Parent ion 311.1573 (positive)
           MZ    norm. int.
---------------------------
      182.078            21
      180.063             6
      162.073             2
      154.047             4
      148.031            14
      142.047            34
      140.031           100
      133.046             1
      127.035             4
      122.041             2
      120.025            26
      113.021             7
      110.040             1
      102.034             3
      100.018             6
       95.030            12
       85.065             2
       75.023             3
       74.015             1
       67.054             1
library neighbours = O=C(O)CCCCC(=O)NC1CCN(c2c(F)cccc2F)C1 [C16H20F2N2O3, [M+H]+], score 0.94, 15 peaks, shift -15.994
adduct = [M+H]+
neutral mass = 310.1493
formula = C16H20F2N2O2
groups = amide; aniline nitrogen; benzene ring; pyrrolidine; aryl fluoride
smiles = O=C(NC1CCN(c2c(F)cccc2F)C1)C1CCOCC1
name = N-[1-(2,6-difluorophenyl)pyrrolidin-3-yl]oxane-4-carboxamide
instrument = Bruker timsTOF Pro 2
collision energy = 60 eV
ccs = 169.7
